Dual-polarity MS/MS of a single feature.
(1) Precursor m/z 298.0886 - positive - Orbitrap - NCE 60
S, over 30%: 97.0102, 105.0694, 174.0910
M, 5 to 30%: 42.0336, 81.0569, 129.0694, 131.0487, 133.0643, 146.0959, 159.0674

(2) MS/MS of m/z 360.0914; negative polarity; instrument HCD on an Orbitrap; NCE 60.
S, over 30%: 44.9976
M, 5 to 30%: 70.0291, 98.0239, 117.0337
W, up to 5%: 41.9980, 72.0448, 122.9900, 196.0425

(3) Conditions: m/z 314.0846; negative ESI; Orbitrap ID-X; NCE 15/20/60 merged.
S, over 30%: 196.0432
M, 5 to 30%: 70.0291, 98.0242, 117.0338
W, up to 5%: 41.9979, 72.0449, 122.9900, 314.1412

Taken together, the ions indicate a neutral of 315.0919 from 298.0886 as [M+H-H2O]+; 315.0932 from 360.0914 as [M+HCOO]-; 315.0919 from 314.0846 as [M-H]-.
1. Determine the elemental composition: C17H17NO3S
2. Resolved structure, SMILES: CC(O)(CNC(=O)Cc1ccsc1)c1cc2ccccc2o1
